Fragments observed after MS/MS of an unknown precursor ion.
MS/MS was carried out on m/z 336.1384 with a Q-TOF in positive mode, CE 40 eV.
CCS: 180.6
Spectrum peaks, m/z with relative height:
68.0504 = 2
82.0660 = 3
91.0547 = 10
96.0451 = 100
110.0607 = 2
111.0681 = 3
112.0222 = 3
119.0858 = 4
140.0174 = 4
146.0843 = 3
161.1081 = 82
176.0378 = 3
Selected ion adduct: [M+H]+. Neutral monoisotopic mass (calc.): 335.1304. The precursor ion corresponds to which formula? C16H22N3O3S+. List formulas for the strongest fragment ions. 161.1081 C10H13N2+; 119.0858 C9H11+; 112.0222 C5H6NS+; 91.0547 C7H7+; 82.0660 C5H8N+. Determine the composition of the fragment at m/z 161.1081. C10H13N2+. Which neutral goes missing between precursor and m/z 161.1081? C6H9NO3S. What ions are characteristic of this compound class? 91.0547 = benzyl/tropylium. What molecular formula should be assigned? C16H21N3O3S. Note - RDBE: 8. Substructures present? secondary amine; benzene ring. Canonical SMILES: CC(C)c1ccc(-c2noc(CC3CNCCS3(=O)=O)n2)cc1.
